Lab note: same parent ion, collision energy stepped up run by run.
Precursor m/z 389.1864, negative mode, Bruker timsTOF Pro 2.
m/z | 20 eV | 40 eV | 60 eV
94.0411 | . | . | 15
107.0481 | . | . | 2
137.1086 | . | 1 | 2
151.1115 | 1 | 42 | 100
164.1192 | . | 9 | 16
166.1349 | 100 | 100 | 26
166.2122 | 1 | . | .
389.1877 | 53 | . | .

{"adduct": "[M-H]-", "fragments": "166.1349 C9H16N3-; 164.1192 C9H14N3-; 94.0411 C4H4N3-", "formula": "C19H27ClN6O", "smiles": "CC(C)CCc1cc(NC(=O)NC2CCN(c3ncccc3Cl)C2)n(C)n1"}
